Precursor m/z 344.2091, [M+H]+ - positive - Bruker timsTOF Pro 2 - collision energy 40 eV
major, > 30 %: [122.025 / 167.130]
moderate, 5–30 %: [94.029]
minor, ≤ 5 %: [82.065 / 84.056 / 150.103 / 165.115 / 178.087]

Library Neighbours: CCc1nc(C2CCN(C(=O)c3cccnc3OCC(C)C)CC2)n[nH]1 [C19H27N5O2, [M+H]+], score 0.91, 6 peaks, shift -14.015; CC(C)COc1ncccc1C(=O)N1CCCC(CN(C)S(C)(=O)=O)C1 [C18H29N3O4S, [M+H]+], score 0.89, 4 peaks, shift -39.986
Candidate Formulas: C15H26FN5O3 (-0.4 ppm), C18H25N5O2 (+2.9 ppm), C14H31ClFN3O3 (-5.8 ppm), C23H25N3 (-8.8 ppm); 27 CHNOPSFCl formulas within 10 ppm
Formula: C18H25N5O2
Smiles: CC(C)COc1ncccc1C(=O)N1CCC(c2nncn2C)CC1
